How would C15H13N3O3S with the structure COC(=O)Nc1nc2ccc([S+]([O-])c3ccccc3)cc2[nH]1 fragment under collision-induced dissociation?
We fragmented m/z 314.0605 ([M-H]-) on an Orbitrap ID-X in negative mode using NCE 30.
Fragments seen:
204.994 100
282.033 88
237.020 19
314.059 5
